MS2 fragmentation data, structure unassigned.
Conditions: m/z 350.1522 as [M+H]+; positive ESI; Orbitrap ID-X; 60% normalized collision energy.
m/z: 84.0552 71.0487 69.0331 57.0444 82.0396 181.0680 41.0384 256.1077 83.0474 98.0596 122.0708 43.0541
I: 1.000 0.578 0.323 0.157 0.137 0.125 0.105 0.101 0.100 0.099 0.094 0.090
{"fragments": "181.0680 C10H13OS+; 122.0708 C6H8N3+; 84.0552 C3H6N3+; 83.0474 C3H5N3+; 82.0396 C3H4N3+; 71.0487 C4H7O+; 69.0331 C4H5O+; 41.0384 C3H5+", "formula": "C17H23N3O3S", "groups": "sulfonamide, benzene ring, pyrazole", "smiles": "CC(C)(C)c1ccc(S(=O)(=O)Nc2cnn(C3CCOC3)c2)cc1"}
